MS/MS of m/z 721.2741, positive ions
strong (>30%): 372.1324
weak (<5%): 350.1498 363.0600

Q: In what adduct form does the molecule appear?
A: [2M+Na]+
Q: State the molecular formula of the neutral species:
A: C20H19N3O3
Q: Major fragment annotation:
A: 372.1324 C20H19N3NaO3+
Q: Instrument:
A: Bruker timsTOF Pro 2
Q: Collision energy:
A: stepped 20/40/60 eV
Q: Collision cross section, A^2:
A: 250.6
